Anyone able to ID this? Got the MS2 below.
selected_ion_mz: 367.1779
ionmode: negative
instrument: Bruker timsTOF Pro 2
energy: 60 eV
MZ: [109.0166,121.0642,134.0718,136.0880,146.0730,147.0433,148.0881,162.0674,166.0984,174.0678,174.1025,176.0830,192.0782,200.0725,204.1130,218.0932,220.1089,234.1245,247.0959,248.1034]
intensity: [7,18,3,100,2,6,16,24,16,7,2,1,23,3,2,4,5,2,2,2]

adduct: [M-H]-
neutral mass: 368.1848
fragments: 220.1089 C11H14N3O2-; 218.0932 C11H12N3O2-; 192.0782 C9H10N3O2-; 174.0678 C9H8N3O-; 166.0984 C8H12N3O-; 162.0674 C8H8N3O-; 148.0881 C8H10N3-; 136.0880 C7H10N3-
formula: C20H24N4O3
groups: amide; lactam; benzene ring; pyrazole
name: 1-benzyl-N-[5-(oxan-4-yl)-1H-pyrazol-3-yl]-5-oxopyrrolidine-3-carboxamide
smiles: N1(Cc2ccccc2)CC(C(=O)Nc2cc(C3CCOCC3)[nH]n2)CC1=O
